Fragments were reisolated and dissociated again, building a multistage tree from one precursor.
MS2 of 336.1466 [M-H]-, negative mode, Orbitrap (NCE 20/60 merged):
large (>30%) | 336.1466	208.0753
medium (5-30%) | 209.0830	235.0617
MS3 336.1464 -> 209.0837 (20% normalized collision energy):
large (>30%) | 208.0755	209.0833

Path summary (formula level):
C18H18N5O2- -(C6H9NO2)-> C12H9N4-
- What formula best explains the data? C18H19N5O2
- Structure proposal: NC1(C(=O)Nc2ccc3nc(-c4ccccn4)[nH]c3c2)CCOCC1
